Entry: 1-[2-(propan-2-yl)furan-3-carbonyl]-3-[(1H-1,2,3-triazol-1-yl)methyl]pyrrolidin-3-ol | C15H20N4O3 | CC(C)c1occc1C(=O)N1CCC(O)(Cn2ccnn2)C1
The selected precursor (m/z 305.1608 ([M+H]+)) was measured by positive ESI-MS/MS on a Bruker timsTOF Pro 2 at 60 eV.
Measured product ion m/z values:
m=77.041;h=39 = C6H5+
m=79.056;h=74 = C6H7+
m=79.062;h=11
m=81.033;h=9 = C5H5O+
m=81.071;h=53 = C6H9+
m=82.066;h=11 = C5H8N+
m=83.051;h=15 = C5H7O+
m=91.055;h=54 = C7H7+
m=94.043;h=76 = C4H4N3+
m=94.053;h=12 = C5H6N2+
m=95.012;h=12 = C5H3O2+
m=109.029;h=59 = C6H5O2+
m=109.065;h=30 = C7H9O+
m=119.051;h=25 = C8H7O+
m=122.037;h=73 = C5H4N3O+
m=137.061;h=100 = C8H9O2+
CCS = 168.0
